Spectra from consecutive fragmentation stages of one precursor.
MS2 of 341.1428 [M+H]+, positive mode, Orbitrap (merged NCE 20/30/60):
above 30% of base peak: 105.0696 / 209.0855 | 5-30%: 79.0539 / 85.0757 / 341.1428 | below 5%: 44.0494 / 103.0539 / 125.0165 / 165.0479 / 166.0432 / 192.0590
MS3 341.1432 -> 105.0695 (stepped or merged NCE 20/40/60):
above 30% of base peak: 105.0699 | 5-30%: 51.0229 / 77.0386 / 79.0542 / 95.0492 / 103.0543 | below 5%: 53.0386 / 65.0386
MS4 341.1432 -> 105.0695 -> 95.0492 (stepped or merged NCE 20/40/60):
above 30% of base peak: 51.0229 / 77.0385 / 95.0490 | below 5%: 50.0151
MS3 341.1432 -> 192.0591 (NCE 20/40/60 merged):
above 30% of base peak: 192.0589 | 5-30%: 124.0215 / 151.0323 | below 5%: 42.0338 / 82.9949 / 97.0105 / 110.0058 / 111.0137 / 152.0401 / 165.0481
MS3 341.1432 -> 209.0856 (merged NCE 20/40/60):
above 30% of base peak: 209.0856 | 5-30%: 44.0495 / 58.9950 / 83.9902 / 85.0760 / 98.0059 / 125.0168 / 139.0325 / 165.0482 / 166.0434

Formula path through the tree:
C18H21N4OS+ -(C10H12N4OS)-> C8H9+
C18H21N4OS+ -(C9H11NO)-> C9H10N3S+
C18H21N4OS+ -(C9H8O)-> C9H13N4S+
- What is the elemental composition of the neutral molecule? C18H20N4OS
- Proposed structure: Cc1ccc(CC(=O)N2CCN(c3snc(C)c3C#N)CC2)cc1
